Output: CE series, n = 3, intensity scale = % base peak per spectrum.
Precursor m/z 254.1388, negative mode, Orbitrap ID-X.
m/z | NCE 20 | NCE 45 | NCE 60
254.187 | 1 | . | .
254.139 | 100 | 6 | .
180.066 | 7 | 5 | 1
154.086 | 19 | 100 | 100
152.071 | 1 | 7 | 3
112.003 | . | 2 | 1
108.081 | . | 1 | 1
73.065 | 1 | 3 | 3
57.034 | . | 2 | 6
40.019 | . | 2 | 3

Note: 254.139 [C13H20NO4-] is the top peak at low CE, replaced by 154.086 [C8H12NO2-] once the energy is high.
1. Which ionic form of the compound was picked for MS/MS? [M-H]-
2. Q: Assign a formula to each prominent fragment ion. 154.086 C8H12NO2-
3. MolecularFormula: C13H21NO4
4. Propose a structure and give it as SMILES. CC(C)(C)OC(=O)N1C(C(=O)O)CC2CCCC21
